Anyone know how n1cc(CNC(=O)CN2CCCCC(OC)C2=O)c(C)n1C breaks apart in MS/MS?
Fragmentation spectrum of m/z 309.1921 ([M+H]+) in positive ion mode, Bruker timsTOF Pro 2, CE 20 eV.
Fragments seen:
DOMINANT [above 30% of base peak]: 109.0767. INTERMEDIATE [5-30%]: 184.0976,156.1027. MINOR [below 5%]: 128.1075.
